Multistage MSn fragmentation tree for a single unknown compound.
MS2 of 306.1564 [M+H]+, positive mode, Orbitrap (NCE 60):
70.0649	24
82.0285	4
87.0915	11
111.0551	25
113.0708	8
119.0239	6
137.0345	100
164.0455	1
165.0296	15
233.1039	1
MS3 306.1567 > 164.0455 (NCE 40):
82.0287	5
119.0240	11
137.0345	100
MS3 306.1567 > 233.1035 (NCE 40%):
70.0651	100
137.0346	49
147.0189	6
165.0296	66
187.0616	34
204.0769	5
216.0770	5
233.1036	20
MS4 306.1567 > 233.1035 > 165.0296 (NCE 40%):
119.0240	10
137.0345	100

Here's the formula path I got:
C14H20N5O3+ -(C7H14N2O)-> C7H6N3O2+
C14H20N5O3+ -(C3H7NO)-> C11H13N4O2+
{"formula": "C14H19N5O3", "smiles": "CCC(=O)N1CCC(NC(=O)Nc2ccc(C(N)=O)nc2)C1"}
